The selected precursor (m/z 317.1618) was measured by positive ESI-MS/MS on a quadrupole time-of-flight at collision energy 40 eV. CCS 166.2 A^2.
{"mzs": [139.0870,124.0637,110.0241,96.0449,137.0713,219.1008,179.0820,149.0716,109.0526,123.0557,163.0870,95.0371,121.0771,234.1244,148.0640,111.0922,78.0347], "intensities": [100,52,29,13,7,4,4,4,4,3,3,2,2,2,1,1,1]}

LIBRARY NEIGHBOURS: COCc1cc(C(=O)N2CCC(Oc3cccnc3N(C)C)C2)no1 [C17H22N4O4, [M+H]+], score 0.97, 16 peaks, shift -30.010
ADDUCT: [M+H]+
FORMULA: C16H20N4O3
SMILES: Cc1cc(C(=O)N2CCC(Oc3cccnc3N(C)C)C2)no1
NAME: N,N-dimethyl-3-{[1-(5-methyl-1,2-oxazole-3-carbonyl)pyrrolidin-3-yl]oxy}pyridin-2-amine
